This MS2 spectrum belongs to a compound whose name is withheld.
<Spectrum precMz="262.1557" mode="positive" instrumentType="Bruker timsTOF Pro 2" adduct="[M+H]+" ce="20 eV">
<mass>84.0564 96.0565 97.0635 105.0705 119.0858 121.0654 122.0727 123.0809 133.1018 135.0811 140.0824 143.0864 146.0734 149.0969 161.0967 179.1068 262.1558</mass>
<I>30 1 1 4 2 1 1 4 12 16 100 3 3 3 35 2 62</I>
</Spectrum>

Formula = C14H19N3O2
Groups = alcohol; benzene ring
Smiles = Cc1cc(C)cc(OCC(O)Cn2cc(C)nn2)c1
Name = 1-(3,5-dimethylphenoxy)-3-(4-methyl-1H-1,2,3-triazol-1-yl)propan-2-ol
